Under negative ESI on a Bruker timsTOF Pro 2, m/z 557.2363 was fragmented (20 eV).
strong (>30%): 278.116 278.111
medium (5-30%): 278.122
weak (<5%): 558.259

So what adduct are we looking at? [2M-H]-. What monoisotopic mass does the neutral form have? 279.1219. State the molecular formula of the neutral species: C13H17N3O4.
